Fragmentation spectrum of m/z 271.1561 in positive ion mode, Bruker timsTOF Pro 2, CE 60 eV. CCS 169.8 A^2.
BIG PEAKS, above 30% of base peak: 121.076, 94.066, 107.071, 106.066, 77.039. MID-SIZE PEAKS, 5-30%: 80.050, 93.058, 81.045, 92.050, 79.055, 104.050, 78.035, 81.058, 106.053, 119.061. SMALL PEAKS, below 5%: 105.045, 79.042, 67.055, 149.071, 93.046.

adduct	[M+H]+
formula	C15H18N4O
smiles	Cc1cnccc1CNC(=O)C1CCCc2[nH]ncc21
